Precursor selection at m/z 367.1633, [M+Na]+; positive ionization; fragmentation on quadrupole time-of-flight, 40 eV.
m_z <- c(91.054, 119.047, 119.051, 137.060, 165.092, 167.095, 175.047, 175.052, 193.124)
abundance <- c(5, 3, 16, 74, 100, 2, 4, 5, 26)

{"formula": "C19H24N2O4", "smiles": "C(C)(NC(=O)c1coc(C2CC2)n1)c1ccc(OCC)c(OCC)c1"}
